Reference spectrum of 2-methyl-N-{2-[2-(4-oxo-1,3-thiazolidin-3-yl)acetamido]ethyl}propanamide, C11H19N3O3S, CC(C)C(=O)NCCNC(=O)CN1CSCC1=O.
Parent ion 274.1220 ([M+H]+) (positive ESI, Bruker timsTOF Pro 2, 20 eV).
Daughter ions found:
114.0925:53[C6H12NO+] 116.0172:64[C4H6NOS+] 131.1186:40[C6H15N2O+] 144.0122:93[C5H6NO2S+] 186.0700:100[C7H12N3OS+] 187.0537:79[C7H11N2O2S+] 204.0803:70[C7H14N3O2S+] 274.1221:39[C11H20N3O3S+]
Ion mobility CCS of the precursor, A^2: 161.1
